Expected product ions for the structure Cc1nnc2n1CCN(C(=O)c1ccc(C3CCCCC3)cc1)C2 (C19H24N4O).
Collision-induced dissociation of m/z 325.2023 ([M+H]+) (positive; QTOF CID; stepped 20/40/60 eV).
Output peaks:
mass/charge I annotation
91.0546 14 C7H7+
105.0340 3 C7H5O+
105.0701 3 C8H9+
115.0550 2 C9H7+
117.0700 5 C9H9+
131.0860 3 C10H11+
187.1131 77 C13H15O+
325.2032 100 C19H25N4O+
